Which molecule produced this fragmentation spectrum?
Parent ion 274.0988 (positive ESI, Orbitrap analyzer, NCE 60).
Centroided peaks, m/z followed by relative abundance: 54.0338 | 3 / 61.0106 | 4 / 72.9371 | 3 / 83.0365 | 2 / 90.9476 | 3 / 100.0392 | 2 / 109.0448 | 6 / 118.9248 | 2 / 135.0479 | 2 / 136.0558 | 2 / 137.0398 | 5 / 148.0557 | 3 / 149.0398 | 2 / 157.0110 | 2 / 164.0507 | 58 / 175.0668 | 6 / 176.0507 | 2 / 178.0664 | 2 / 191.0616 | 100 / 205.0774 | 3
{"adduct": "[M+H]+", "fragments": "191.0616 C10H8FN2O+; 164.0507 C9H7FNO+; 109.0448 C7H6F+", "formula": "C14H12FN3O2", "smiles": "Cn1nccc1-c1ccc(F)cc1OCc1ccon1"}
